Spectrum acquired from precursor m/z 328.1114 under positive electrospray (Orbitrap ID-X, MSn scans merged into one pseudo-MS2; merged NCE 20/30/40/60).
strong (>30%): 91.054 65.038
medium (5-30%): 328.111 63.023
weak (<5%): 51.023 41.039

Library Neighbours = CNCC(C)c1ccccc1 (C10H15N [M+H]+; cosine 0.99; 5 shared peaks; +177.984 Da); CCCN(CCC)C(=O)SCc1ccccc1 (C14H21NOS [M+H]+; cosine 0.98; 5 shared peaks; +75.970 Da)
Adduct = [M+H]+
Formula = C17H17N3O2S
Name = 4-benzyl-5-(3,4-dimethoxyphenyl)-4H-1,2,4-triazole-3-thiol
Smiles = c1ccccc1Cn1c(-c2ccc(OC)c(OC)c2)n[nH]c1=S
